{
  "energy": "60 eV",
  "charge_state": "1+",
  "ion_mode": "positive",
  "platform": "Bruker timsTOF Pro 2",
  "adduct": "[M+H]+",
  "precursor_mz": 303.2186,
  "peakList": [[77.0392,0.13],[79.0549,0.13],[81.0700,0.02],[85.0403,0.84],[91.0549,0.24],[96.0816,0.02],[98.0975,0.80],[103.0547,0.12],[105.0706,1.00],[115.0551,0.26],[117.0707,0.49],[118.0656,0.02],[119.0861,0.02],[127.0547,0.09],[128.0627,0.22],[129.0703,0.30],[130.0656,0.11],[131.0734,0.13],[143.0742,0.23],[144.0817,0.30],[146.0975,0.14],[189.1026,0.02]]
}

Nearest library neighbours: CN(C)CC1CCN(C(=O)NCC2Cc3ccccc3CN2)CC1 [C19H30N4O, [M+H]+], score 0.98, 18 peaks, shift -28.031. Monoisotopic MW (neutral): 302.2107. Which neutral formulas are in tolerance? C14H27FN4O2 (-1.6 ppm), C17H26N4O (+2.2 ppm), C16H31ClN2O (-3.9 ppm), C16H30O5 (+6.6 ppm), C14H30N4OS (-9.0 ppm); 9 CHNOPSFCl formulas within 10 ppm. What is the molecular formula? C17H26N4O. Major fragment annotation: 105.0706 C8H9+; 98.0975 C6H12N+; 85.0403 C3H5N2O+. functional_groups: primary amine, secondary amine, urea, benzene ring, piperidine. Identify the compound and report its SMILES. NCC1CCN(C(=O)NCC2Cc3ccccc3CN2)CC1.
